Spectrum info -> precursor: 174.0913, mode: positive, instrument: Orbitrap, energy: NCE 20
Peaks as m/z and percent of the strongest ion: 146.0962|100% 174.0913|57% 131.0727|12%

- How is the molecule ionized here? [M+H]+
- Ion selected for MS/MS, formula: C11H12NO+
- Which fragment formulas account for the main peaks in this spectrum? 146.0962 C10H12N+, 131.0727 C9H9N+
- Identify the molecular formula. C11H11NO
- Candidate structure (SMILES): Cc1cccc2c(C=O)cn(C)c12
- Identify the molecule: 1,7-dimethyl-1H-indole-3-carbaldehyde
